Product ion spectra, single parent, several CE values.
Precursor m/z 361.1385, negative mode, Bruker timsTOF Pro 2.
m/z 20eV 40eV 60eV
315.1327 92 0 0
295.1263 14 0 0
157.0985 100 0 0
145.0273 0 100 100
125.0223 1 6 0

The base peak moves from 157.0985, C7H13N2O2-, at the lowest energy to 145.0273, C7H4F3-, at the highest.
- Which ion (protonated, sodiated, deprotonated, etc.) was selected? [M+HCOO]-
- Assign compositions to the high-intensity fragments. 315.1327 C15H18F3N2O2-; 295.1263 C15H17F2N2O2-; 157.0985 C7H13N2O2-; 145.0273 C7H4F3-
- Which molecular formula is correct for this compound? C15H19F3N2O2
- Suggested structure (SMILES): O=C(NCCc1cc(F)c(F)c(F)c1)N1CCCC(CO)C1
